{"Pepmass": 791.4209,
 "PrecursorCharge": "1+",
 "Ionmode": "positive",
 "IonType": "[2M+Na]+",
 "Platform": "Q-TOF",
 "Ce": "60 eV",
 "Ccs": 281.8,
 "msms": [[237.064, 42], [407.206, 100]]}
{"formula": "C21H28N4O3", "fragments": "407.206 C21H28N4NaO3+, 237.064 C12H10N2NaO2+", "groups": "tertiary amine; urea; benzene ring; pyridine; morpholine; pyrrolidine", "smiles": "CC1CC(N2CCOCC2)CN1C(=O)NCc1cc2ccccc2n(C)c1=O", "name": "2-methyl-N-[(1-methyl-2-oxo-1,2-dihydroquinolin-3-yl)methyl]-4-(morpholin-4-yl)pyrrolidine-1-carboxamide"}
